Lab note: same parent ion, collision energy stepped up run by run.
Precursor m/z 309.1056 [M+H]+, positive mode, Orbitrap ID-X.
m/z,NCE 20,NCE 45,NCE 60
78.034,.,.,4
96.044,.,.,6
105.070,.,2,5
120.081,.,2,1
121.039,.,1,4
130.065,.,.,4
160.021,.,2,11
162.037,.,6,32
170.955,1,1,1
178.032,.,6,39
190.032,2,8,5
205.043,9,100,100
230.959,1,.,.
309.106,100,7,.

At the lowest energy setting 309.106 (C18H17N2OS+) is the base peak; at the highest, 205.043 (C10H9N2OS+) is.
Base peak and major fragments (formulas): 205.043 C10H9N2OS+; 162.037 C9H8NS+; 160.021 C9H6NS+
What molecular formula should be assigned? C18H16N2OS
Record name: N-(1-PHENYLETHYL)-6-(THIOPHEN-2-YL)PYRIDINE-3-CARBOXAMIDE
Structural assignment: CC(NC(=O)c1ccc(-c2cccs2)nc1)c1ccccc1
